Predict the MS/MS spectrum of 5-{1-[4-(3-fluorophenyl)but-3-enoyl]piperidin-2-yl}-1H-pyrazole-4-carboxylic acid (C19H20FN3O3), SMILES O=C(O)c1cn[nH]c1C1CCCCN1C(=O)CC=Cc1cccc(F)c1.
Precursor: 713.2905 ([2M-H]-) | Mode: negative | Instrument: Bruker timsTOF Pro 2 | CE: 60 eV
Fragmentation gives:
312.1520 <0.024>[C18H19FN3O-]  194.0929 <1.000>[C9H12N3O2-]  150.1040 <0.127>[C8H12N3-]
